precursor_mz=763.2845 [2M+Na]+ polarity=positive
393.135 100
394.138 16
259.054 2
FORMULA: C19H22N4O2S
FRAGMENTS: 393.135 C19H22N4NaO2S+
INSTRUMENT: Bruker timsTOF Pro 2
COLLISION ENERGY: 20 eV
CCS: 253.9
